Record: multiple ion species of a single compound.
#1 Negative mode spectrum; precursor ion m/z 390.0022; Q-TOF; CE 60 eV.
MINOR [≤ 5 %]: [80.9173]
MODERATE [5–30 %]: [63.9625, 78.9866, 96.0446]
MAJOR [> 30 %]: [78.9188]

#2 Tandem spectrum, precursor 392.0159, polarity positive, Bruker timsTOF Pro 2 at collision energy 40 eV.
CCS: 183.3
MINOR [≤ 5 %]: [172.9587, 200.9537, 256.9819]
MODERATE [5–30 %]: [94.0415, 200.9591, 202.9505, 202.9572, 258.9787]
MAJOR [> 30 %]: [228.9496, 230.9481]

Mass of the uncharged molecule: 391.0095 from 390.0022 as [M-H]-, 391.0086 from 392.0159 as [M+H]+.
What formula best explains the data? C14H18BrNO5S. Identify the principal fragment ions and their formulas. from the [M+H]+ precursor, 256.9819 C10H10BrO3+, 228.9496 C8H6BrO3+, 200.9537 C7H6BrO2+. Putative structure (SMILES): CCOc1c(Br)cc(C(=O)NC2CCS(=O)(=O)C2)cc1OC.
